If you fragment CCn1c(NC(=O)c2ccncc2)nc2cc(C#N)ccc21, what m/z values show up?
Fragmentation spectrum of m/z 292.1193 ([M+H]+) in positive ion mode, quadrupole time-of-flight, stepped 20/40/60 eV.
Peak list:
78.0339 ... 0.024 | 79.0417 ... 0.043 | 80.0495 ... 0.753 | 130.0405 ... 0.061 | 157.0512 ... 0.069 | 185.0464 ... 0.264 | 213.0775 ... 0.113 | 234.0803 ... 0.027 | 236.0932 ... 0.035 | 264.1245 ... 0.037 | 292.1199 ... 1.000
Ion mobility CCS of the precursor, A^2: 177.6
